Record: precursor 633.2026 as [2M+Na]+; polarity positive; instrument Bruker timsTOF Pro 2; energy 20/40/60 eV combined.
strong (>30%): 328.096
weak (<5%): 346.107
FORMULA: C16H16FNO4
RDBE: 9
